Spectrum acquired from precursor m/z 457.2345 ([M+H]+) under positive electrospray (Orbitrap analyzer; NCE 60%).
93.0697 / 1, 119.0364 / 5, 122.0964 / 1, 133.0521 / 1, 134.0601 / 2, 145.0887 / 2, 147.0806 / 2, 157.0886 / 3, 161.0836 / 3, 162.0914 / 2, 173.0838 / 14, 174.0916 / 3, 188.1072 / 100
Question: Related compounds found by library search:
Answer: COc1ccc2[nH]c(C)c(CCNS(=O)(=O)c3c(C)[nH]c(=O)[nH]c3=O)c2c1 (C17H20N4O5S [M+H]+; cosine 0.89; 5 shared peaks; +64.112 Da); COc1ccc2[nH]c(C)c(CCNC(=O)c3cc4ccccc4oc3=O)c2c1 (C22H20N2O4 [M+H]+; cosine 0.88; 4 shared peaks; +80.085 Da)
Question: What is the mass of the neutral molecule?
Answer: 456.2260
Question: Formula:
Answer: C25H32N2O6
Question: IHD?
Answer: 11
Question: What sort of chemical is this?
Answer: Alkaloids and derivatives / Plumeran-type alkaloids
Question: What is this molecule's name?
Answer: Vindoline
Question: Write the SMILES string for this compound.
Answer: CCC12C=CCN3CCC4(c5ccc(OC)cc5N(C)C4C(O)(C(=O)OC)C1OC(C)=O)C32
